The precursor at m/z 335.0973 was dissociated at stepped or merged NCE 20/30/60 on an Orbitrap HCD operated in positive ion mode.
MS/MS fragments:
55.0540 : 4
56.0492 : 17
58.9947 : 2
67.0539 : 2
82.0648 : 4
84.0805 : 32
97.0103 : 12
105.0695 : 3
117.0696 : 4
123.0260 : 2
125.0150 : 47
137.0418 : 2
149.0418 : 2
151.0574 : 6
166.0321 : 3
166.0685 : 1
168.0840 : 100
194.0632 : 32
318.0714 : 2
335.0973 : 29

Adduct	[M+H]+
Neutral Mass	334.0907
Precursor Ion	C17H20ClN2OS+
Fragments	194.0632 C10H12NOS+, 168.0840 C9H14NS+, 125.0150 C7H6Cl+
Diagnostic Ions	125.0150 = chlorobenzyl; 84.0805 = tetrahydropyridinium (piperidine type)
Formula	C17H19ClN2OS
Rdbe	9
Groups	urea; benzene ring; piperidine; thiophene; aryl chloride
Smiles	O=C(NCc1ccc(Cl)cc1)N1CCC(c2ccsc2)CC1
